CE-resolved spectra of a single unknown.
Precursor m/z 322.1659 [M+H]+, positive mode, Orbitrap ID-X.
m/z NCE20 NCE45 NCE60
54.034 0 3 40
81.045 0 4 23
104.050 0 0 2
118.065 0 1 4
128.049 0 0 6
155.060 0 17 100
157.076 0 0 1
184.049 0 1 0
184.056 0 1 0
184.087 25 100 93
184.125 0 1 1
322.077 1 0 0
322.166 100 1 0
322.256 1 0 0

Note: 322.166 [C18H20N5O+] is the top peak at low CE, replaced by 155.060 [C10H7N2+] once the energy is high.
Question: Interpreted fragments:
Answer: 184.087 C11H10N3+; 155.060 C10H7N2+; 81.045 C4H5N2+; 54.034 C3H4N+
Question: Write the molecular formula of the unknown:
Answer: C18H19N5O
Question: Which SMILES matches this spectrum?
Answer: COC1(c2ccnn2C)CN(c2ccnc(-c3ccccc3)n2)C1
